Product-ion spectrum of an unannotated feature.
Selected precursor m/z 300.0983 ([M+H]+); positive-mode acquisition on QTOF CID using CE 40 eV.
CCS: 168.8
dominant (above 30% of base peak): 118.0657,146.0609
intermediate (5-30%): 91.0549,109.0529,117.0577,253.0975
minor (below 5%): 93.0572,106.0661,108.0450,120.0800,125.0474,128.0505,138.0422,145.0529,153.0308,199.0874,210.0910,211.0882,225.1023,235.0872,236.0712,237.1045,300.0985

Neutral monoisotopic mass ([M+H]+): 300.0983 - 1.0073 = 299.0910 Da
Searched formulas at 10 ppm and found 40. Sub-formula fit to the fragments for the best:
C15H13N3O4 +1.4 ppm, 99%
C12H14FN3O5 -2.4 ppm, 99%
C13H18NO5P -4.1 ppm, 97%
C9H14N7O3P +4.8 ppm, 99%
C13H10FN7O -6.9 ppm, 97%
Candidate C15H13N3O4 preferred (+1.4 ppm, RDBE 11); candidates such as C12H14FN3O5 achieve the same coverage only with more heteroatom kinds.
Product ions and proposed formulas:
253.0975 C15H13N2O2+, loss of HNO2
146.0609 C9H8NO+, loss of C6H6N2O3
118.0657 C8H8N+, loss of C7H6N2O4
117.0577 C8H7N+, loss of C7H7N2O4
109.0529 C6H7NO+, loss of C9H7N2O3
108.0450 C6H6NO+, loss of C9H8N2O3
91.0549 C7H7+, loss of C8H7N3O4
Note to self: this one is O=C(Nc1ccc(O)c([N+](=O)[O-])c1)C1CC1c1cccnc1, C15H13N3O4.
